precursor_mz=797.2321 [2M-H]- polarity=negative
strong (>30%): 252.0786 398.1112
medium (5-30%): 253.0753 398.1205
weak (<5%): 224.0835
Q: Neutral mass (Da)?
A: 399.1195
Q: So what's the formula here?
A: C21H16F3N3O2
Q: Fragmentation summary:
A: 224.0835 C13H10N3O-
Q: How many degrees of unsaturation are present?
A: 14
Q: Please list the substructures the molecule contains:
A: amide, benzene ring, pyridine, trifluoromethyl
Q: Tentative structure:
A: O=C(NCc1cccc(C(=O)Nc2ccncc2)c1)c1cccc(C(F)(F)F)c1
Q: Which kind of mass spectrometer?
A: Bruker timsTOF Pro 2
Q: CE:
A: 60 eV
Q: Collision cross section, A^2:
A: 273.6
